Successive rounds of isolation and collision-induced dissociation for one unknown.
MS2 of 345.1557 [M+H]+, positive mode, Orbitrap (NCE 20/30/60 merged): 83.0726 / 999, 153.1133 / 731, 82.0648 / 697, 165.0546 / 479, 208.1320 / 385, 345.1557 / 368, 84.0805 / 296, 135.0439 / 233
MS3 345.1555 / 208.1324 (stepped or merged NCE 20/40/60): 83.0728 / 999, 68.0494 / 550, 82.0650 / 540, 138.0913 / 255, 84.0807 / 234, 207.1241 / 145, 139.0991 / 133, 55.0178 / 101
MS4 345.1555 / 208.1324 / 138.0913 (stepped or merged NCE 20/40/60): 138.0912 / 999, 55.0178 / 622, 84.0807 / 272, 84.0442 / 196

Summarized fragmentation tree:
C17H21N4O4+, minus C5H3N3O2 gives C12H18NO2+, minus C4H6O gives C8H12NO+
- Molecular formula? C17H20N4O4
- Best-matching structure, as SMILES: CC(Oc1ccc2c(c1)OCO2)C(=O)N1CCC(n2nccn2)CC1
